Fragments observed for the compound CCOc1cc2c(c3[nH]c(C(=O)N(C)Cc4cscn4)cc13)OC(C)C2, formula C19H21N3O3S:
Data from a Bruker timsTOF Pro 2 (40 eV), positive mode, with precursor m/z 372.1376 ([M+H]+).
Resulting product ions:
- (98.007 6%) (C4H4NS+)
- (129.049 2%) (C5H9N2S+)
- (175.064 4%) (C10H9NO2+)
- (187.063 22%) (C11H9NO2+)
- (216.103 100%) (C13H14NO2+)
- (244.097 29%) (C14H14NO3+)
Ion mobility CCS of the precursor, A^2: 193.8
